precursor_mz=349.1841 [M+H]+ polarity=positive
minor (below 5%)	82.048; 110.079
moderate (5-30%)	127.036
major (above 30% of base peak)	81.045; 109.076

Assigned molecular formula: C18H22F2N4O. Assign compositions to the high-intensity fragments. 127.036 C7H5F2+, 109.076 C6H9N2+, 81.045 C4H5N2+. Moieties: lactam; secondary amine; benzene ring; pyrazole; aryl fluoride. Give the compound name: 1-[(2,4-difluorophenyl)methyl]-3-{[(1-ethyl-1H-pyrazol-4-yl)methyl]amino}piperidin-2-one. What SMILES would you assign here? CCn1cc(CNC2CCCN(Cc3ccc(F)cc3F)C2=O)cn1. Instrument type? Bruker timsTOF Pro 2. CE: 60 eV. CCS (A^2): 186.9.
